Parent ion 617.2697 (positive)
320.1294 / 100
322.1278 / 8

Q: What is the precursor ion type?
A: [2M+Na]+
Q: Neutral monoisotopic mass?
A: 297.1399
Q: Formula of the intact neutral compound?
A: C15H23NO3S
Q: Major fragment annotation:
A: 320.1294 C15H23NNaO3S+
Q: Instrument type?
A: Bruker timsTOF Pro 2
Q: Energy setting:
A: 20/40/60 eV combined
Q: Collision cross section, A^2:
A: 243.1
